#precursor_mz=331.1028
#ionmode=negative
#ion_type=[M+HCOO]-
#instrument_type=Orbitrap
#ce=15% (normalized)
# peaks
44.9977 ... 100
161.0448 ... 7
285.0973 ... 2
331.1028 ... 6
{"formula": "C13H18O7", "fragments": "161.0448 C6H9O5-, 44.9977 CHO2-", "smiles": "COc1ccc(OC2OC(CO)C(O)C(O)C2O)cc1", "name": "Methylarbutin", "reported_from": "Arctostaphylos uva-ursi"}
